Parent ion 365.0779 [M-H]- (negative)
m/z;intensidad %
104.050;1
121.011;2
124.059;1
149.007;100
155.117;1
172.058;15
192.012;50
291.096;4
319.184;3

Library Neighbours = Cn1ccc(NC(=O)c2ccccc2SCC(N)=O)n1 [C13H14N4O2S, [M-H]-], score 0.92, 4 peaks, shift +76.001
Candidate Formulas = C17H16F2N2O3S (+0.6 ppm), C13H20Cl2N4O4 (-2.7 ppm), C11H16ClF5N4O2 (-8.2 ppm), C14H20F2N2O3S2 (-8.6 ppm); 149 CHNOPSFCl formulas within 10 ppm
Formula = C17H16F2N2O3S
Precursor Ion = C17H15F2N2O3S-
Fragments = 192.012 C9H6NO2S-, 172.058 C8H8F2NO-, 149.007 C8H5OS-
Smiles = Cc1ccc(NC(=O)c2ccccc2SCC(N)=O)cc1OC(F)F
Instrument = Bruker timsTOF Pro 2
Collision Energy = stepped 20/40/60 eV
Ccs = 184.3
